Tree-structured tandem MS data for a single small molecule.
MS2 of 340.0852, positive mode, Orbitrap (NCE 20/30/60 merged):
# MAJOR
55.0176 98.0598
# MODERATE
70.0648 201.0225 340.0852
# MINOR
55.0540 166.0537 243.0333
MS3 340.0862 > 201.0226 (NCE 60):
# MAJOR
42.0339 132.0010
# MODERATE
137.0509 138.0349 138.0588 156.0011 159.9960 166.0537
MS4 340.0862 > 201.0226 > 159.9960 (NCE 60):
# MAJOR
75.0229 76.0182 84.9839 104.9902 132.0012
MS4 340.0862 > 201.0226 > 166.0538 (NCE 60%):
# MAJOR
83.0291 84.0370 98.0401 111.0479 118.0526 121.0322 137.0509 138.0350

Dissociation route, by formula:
C15H16ClFN3O3+ -(C7H9NO2)-> C8H7ClFN2O+ -(C2H3N)-> C6H4ClFNO+
C15H16ClFN3O3+ -(C7H9NO2)-> C8H7ClFN2O+ -(Cl)-> C8H7FN2O+
Question: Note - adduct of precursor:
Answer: [M+H]+
Question: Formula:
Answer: C15H15ClFN3O3
Question: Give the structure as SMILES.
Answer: O=C1CCCC(Cc2nc(COc3ccc(Cl)c(F)c3)no2)N1
Question: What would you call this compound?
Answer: 6-({3-[(4-chloro-3-fluorophenoxy)methyl]-1,2,4-oxadiazol-5-yl}methyl)piperidin-2-one
